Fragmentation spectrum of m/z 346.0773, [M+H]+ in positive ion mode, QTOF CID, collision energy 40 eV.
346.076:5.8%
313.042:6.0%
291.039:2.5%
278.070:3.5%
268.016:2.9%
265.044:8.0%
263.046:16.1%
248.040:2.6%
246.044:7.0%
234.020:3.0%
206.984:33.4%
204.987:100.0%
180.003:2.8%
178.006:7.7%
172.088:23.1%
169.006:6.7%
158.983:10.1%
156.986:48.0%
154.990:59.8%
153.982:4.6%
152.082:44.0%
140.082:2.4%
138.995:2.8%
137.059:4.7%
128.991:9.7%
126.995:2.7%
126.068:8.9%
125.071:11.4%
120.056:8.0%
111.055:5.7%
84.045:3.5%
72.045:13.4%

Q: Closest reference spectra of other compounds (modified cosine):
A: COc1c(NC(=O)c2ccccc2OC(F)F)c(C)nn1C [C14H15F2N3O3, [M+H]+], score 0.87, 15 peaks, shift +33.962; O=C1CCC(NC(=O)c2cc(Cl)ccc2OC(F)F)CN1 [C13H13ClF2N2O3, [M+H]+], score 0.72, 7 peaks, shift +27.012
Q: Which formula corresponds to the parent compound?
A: C14H14ClF2N3O3
Q: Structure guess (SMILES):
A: COc1c(NC(=O)c2cc(Cl)ccc2OC(F)F)c(C)nn1C
